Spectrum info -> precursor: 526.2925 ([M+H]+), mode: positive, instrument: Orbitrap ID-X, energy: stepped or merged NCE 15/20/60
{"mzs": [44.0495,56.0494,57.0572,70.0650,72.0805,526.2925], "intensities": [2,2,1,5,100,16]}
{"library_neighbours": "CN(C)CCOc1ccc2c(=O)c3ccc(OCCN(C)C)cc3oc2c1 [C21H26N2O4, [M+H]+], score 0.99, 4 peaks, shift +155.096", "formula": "C30H35N7O2", "groups": "amide; methoxy; tertiary amine; aniline nitrogen; benzene ring; indole; pyrimidine", "smiles": "C=CC(=O)Nc1cc(Nc2nccc(-c3cn(C4CC4)c4ccccc34)n2)c(OC)cc1N(C)CCN(C)C", "name": "Almonertinib"}
